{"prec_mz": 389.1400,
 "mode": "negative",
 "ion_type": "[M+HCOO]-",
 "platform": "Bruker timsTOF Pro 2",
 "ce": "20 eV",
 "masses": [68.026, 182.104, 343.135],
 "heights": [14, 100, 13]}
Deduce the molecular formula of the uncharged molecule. C16H20N6OS
Composition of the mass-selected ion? C17H21N6O3S-
Major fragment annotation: 343.135 C16H19N6OS-, 182.104 C7H12N5O-, 68.026 C2H2N3-
Which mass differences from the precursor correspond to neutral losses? CH2O2 (formic acid from the adduct) to 343.135
Compound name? N-[2-(1,3-benzothiazol-2-yl)ethyl]-2-{methyl[2-(4H-1,2,4-triazol-4-yl)ethyl]amino}acetamide
Which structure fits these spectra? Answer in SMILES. CN(CCn1cnnc1)CC(=O)NCCc1nc2ccccc2s1
